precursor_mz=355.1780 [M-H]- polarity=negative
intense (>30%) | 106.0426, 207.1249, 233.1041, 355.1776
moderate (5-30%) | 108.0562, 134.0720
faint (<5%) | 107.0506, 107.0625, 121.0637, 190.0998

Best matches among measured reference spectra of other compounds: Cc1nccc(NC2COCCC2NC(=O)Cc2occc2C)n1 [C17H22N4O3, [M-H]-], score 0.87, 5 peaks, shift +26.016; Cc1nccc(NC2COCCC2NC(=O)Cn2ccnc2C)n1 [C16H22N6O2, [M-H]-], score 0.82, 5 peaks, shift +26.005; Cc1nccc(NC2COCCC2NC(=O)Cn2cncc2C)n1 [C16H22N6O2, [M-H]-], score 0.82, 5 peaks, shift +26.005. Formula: C19H24N4O3. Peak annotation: 233.1041 C11H13N4O2-; 207.1249 C10H15N4O-; 134.0720 C7H8N3-; 108.0562 C5H6N3-; 107.0625 C6H7N2-; 106.0426 C5H4N3-. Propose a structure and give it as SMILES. COc1ccccc1CC(=O)NC1CCOCC1Nc1ccnc(C)n1. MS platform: Bruker timsTOF Pro 2. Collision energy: stepped 20/40/60 eV. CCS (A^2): 186.8.
